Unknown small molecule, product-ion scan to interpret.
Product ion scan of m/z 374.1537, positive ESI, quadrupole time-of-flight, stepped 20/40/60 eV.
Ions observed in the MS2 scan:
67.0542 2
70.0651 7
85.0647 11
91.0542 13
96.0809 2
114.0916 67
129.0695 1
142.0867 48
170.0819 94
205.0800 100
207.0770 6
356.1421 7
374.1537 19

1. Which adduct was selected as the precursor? [M+H]+
2. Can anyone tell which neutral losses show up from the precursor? H2O (water) to 356.1421
3. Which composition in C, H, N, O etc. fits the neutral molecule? C19H23N3O3S
4. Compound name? N-(5-benzyl-4-methyl-1,3-thiazol-2-yl)-2-(3-hydroxy-2-oxoazepan-1-yl)acetamide
5. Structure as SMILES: c1(C)nc(NC(=O)CN2CCCCC(O)C2=O)sc1Cc1ccccc1
